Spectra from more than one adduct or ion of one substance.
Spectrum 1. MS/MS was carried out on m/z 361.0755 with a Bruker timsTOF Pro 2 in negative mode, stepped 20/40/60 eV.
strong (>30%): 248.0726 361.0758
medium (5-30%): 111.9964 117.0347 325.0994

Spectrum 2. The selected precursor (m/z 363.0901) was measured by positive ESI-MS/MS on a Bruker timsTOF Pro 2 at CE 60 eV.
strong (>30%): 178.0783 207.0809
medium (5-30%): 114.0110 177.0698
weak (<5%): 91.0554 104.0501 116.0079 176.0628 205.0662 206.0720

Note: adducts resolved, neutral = 362.0828 from 361.0755 as [M-H]-; 362.0828 from 363.0901 as [M+H]+.
formula	C21H15ClN2O2
fragments	from the [M-H]- precursor, 325.0994 C21H13N2O2-, 248.0726 C16H10NO2-, 117.0347 C8H5O-, 111.9964 C5H3ClN-
smiles	c1ccccc1C(NC(=O)c1ccncc1Cl)c1cc2ccccc2o1
